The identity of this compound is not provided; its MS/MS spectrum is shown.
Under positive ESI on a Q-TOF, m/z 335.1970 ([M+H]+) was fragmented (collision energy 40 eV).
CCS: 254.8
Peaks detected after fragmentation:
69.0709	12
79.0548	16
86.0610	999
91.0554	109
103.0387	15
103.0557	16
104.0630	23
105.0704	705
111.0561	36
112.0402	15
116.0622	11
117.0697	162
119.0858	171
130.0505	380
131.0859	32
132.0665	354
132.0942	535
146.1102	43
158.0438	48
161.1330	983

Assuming [M+H]+, subtracting the adduct gives 335.1970 - 1.0073 = 334.1897 Da for the neutral.
27 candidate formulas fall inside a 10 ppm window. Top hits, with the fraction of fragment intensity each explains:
C18H26N2O4 +1.4 ppm, 99%
C12H27N6O3P +4.5 ppm, 95%
C11H23FN8O3 +6.0 ppm, 96%
C14H22N8O2 +9.4 ppm, 92%
C18H26N2O4 explains the most fragment signal, so it is taken as the formula (+1.4 ppm, 7 rings plus double bonds).
Diagnostic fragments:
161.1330 C12H17+, loss of C6H10N2O4
132.0942 C10H12+, loss of C8H15N2O4
132.0665 C5H10NO3+, loss of C13H17NO
130.0505 C5H8NO3+, loss of C13H19NO
86.0610 C4H8NO+, loss of C14H19NO3
Here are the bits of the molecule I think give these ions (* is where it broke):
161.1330 *Cc1ccc(C(C)(C)CC)cc1
132.0665 *N1CCOC(C(=O)O)C1
130.0505 *N1CCOC(C(=O)O)C1
86.0610 *C1CN(*)CCO1
With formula C18H26N2O4, the structure that explains the spectrum is CCC(C)(C)c1ccc(CNC(=O)N2CCOC(C(=O)O)C2)cc1.
